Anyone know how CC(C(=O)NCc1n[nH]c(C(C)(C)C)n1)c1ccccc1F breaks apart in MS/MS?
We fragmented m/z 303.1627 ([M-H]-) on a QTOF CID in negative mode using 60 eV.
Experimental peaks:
131.0372 100
137.0835 37
153.1150 31
137.0953 22
146.0602 20
138.0909 9
108.0573 6
158.0593 4
144.0429 4
109.0659 2
Collision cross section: 181.4
